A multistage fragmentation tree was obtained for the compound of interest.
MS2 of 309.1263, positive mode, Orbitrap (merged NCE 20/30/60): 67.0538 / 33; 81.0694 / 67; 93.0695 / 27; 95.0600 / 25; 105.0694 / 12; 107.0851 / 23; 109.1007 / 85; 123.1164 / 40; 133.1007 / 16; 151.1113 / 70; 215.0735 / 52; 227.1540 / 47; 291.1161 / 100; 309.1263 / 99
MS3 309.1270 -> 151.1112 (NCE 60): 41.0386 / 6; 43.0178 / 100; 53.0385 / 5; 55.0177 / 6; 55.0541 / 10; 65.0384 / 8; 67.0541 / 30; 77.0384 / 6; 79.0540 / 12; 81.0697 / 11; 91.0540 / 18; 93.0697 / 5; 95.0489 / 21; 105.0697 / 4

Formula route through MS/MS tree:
C15H21N2O3S+ -(C5H6N2O2S)-> C10H15O+
ADDUCT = [M+H]+
FORMULA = C15H20N2O3S
SMILES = CC1(C)C2CCC1(CS(=O)(=O)Nc1ccccn1)C(=O)C2
